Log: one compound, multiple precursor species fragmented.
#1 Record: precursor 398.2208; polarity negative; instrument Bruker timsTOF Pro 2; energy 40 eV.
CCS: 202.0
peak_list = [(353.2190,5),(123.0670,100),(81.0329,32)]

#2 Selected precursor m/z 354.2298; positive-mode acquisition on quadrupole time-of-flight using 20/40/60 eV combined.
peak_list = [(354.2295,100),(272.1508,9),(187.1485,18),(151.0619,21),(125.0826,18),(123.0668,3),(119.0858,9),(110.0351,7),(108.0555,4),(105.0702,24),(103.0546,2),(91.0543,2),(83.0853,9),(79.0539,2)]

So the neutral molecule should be 353.2226 from 398.2208 as [M+HCOO]-; 353.2225 from 354.2298 as [M+H]+.
Question: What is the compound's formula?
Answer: C20H27N5O
Question: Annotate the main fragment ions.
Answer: from the [M+HCOO]- precursor, 353.2190 C20H27N5O-; 123.0670 C5H7N4-
Question: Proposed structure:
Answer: c1cc(C2CCCCC2)ccc1CCNC(=O)N1CCn2ncnc2C1
